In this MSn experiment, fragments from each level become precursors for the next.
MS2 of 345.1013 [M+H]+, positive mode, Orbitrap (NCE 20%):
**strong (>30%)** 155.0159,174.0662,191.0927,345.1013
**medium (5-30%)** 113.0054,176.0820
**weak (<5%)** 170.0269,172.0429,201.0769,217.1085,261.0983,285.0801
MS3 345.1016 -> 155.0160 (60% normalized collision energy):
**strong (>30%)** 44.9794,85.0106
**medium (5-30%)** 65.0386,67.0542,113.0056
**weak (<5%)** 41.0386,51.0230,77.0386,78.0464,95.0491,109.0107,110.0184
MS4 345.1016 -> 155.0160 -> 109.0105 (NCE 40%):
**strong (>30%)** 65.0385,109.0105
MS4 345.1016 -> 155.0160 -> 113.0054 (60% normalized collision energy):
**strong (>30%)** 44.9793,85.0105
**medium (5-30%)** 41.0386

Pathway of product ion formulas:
C16H17N4O3S+ -(C9H10N4O)-> C7H7O2S+ -(CH2O2)-> C6H5S+
C16H17N4O3S+ -(C9H10N4O)-> C7H7O2S+ -(C2H2O)-> C5H5OS+
Provide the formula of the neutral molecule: C16H16N4O3S
Which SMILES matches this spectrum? c1(C)c(C(=O)NC(CC(=O)O)c2cccs2)cnc2cc(C)nn12
